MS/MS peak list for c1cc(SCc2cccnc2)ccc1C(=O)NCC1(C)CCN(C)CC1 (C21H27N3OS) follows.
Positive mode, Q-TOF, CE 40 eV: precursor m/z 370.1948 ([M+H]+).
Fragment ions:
strong (>30%): 228.049
medium (5-30%): 92.049 126.127 230.044 278.146
weak (<5%): 135.998 370.194
CCS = 197.1
